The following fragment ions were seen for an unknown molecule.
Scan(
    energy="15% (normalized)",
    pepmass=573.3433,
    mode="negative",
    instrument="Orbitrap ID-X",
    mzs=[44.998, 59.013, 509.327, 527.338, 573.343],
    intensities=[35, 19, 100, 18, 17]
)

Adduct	[M+HCOO]-
Neutral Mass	528.3451
Precursor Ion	C33H49O8-
Fragments	527.338 C32H47O6-, 509.327 C32H45O5-, 59.013 C2H3O2-, 44.998 CHO2-
Neutral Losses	CH2O2 (formic acid from the adduct) to 527.338
Diagnostic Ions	59.013 = acetate or sugar cross-ring ion
Formula	C32H48O6
Rdbe	9
Class	Lipids and lipid-like molecules / Prenol lipids
Groups	ester; ketone; alcohol; epoxide; steroid-type tetracycle
Name	Alisol C monoacetate
Smiles	CC(=O)OC(CC(C)C1=C2CC(O)C3C4(C)CCC(=O)C(C)(C)C4CCC3(C)C2(C)CC1=O)C1OC1(C)C
Reported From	Alisma plantago-aquatica
